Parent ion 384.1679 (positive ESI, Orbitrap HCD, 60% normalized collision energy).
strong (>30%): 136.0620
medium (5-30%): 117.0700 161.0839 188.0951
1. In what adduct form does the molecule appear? [M+H]+
2. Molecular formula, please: C19H21N5O4
3. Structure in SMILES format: OCC1OC(n2cnc3c(NC4CCc5ccccc54)ncnc32)C(O)C1O
